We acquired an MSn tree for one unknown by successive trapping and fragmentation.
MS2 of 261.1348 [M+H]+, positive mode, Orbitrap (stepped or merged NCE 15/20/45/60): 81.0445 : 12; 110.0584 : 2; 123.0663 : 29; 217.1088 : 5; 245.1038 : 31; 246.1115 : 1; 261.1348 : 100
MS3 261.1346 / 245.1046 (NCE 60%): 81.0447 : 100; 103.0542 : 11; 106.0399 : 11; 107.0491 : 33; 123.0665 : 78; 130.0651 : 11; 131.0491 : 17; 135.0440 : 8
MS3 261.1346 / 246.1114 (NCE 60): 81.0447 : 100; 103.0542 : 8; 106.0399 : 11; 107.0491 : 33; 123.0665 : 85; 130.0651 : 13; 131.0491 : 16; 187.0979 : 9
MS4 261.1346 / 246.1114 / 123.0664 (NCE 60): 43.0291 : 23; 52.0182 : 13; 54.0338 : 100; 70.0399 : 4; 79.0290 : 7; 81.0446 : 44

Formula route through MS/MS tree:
C13H17N4O2+, minus CH4 gives C12H13N4O2+
C13H17N4O2+, minus CH3 gives C12H14N4O2+, minus C7H7O2 gives C5H7N4+
FORMULA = C13H16N4O2
SMILES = COc1ccc(Cc2cnc(N)nc2N)cc1OC
NAME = Diaveridine
